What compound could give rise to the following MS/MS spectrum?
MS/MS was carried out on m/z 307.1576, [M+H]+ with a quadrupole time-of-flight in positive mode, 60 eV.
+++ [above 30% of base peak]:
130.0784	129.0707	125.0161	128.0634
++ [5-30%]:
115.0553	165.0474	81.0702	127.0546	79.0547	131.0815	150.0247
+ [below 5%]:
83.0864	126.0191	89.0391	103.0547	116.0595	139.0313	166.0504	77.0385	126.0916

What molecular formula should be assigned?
C17H23ClN2O
What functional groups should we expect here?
amide; primary amine; benzene ring; pyrrolidine; aryl chloride
What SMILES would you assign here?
NC1CCCC(C(=O)N2CCCC2c2ccccc2Cl)C1
